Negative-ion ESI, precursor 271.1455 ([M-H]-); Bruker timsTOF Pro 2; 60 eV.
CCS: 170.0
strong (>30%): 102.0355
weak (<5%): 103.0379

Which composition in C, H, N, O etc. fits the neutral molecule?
C16H20N2O2
Notes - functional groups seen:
amide, nitrile, benzene ring
Structure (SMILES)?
CC(C)C1OCCC1CNC(=O)c1ccc(C#N)cc1
Chemical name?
4-cyano-N-{[(2R,3R)-2-(propan-2-yl)oxolan-3-yl]methyl}benzamide
